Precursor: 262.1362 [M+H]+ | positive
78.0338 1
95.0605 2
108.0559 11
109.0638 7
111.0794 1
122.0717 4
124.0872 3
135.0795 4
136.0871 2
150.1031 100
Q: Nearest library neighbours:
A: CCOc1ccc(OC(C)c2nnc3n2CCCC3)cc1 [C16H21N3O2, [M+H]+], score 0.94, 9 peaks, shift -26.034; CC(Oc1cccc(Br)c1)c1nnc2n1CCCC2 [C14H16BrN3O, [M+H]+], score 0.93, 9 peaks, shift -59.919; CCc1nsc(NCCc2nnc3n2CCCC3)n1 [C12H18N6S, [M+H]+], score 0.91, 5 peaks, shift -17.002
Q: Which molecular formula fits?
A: C14H16FN3O
Q: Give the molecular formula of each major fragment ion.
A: 150.1031 C8H12N3+; 122.0717 C6H8N3+; 108.0559 C5H6N3+
Q: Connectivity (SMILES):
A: CC(Oc1ccccc1F)c1nnc2n1CCCC2
Q: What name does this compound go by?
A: 3-[1-(2-fluorophenoxy)ethyl]-5H,6H,7H,8H-[1,2,4]triazolo[4,3-a]pyridine
Q: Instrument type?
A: Bruker timsTOF Pro 2
Q: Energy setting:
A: 60 eV
